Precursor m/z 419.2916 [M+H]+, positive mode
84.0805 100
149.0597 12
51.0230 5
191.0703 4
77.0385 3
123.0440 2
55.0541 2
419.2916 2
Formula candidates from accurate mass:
C21H39FN2O5 (+0.1 ppm), C22H43O5P (-1.2 ppm), C24H38N2O4 (+2.8 ppm), C24H38F4O (-3.7 ppm), C14H36F2N8O4 (+3.7 ppm); 17 CHNOPSFCl formulas within 5 ppm
Neutral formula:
C24H38N2O4
Best-matching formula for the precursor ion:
C24H39N2O4+
Q: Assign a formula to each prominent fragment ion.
191.0703 C11H11O3+, 149.0597 C9H9O2+, 84.0805 C5H10N+, 51.0230 C4H3+
Any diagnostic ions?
77.0385 = phenyl
Q: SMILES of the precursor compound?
CCCCCCCCC(=O)NC(CN1CCCC1)C(O)c1ccc2c(c1)OCCO2
MS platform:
Orbitrap ID-X, MSn scans merged into one pseudo-MS2
Which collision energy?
stepped or merged NCE 20/30/40/60
